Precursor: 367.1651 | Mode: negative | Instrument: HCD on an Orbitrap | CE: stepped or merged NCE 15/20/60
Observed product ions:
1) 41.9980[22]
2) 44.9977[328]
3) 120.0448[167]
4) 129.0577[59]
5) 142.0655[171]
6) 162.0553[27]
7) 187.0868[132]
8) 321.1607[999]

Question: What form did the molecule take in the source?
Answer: [M+HCOO]-
Question: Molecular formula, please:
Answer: C20H22N2O2
Question: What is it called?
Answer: N-[(4-ETHOXYPHENYL)METHYL]-3-(1H-INDOL-4-YL)PROPANAMIDE
Question: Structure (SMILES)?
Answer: CCOc1ccc(CNC(=O)CCc2cccc3[nH]ccc23)cc1
